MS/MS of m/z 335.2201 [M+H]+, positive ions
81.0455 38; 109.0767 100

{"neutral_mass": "334.2117", "formula": "C16H26N6O2", "fragments": "109.0767 C6H9N2+, 81.0455 C4H5N2+", "smiles": "CCn1cc(CNCC2CC(c3nn(C)c(=O)n3C)CC2O)cn1", "instrument": "Bruker timsTOF Pro 2", "collision_energy": "40 eV", "ccs": "194.3"}
